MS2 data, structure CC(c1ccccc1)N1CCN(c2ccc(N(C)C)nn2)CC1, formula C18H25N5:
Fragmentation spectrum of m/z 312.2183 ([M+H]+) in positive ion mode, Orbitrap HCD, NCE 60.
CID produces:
peaks <- data.frame(mz = c(44.0493, 70.0649, 79.0539, 83.0601, 103.0539, 105.0696, 109.0632, 122.0710, 124.0866, 134.0711, 136.0866, 138.0898, 139.0976, 151.0976, 163.0977, 165.1134, 177.1133, 191.1290, 206.1401, 208.1558),
  intensity = c(33, 46, 57, 51, 44, 1000, 269, 230, 122, 39, 46, 61, 82, 202, 85, 279, 39, 29, 44, 83),
  assignment = c("C2H6N+", "C4H8N+", "C6H7+", "C4H7N2+", "C8H7+", "C8H9+", "C5H7N3+", "C6H8N3+", "C6H10N3+", "C7H8N3+", "C7H10N3+", "C6H10N4+", "C6H11N4+", "C7H11N4+", "C8H11N4+", "C8H13N4+", "C9H13N4+", "C10H15N4+", "C10H16N5+", "C10H18N5+"))
